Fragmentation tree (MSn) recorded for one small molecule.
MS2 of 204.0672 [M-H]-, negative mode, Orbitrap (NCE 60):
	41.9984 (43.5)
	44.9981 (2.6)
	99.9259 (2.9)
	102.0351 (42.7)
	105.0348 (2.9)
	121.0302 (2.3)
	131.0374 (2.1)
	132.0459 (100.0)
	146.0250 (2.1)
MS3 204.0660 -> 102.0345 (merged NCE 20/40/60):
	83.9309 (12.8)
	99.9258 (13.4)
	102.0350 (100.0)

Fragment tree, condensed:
C11H10NO3- -(C4H6O3)-> C7H4N-
Question: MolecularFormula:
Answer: C11H11NO3
Question: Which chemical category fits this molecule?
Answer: Isoindoles and derivatives
Question: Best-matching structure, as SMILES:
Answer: O=C(O)CCN1Cc2ccccc2C1=O
